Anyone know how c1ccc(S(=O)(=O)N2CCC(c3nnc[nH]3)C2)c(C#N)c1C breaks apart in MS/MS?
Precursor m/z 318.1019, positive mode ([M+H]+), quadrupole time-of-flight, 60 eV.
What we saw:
+++ above 30% of base peak: 96.057, 110.060
++ 5-30%: 68.051, 70.041, 83.049, 89.040, 110.072, 116.050, 137.084
+ below 5%: 108.057, 109.052, 168.081
Ion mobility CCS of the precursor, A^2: 169.9
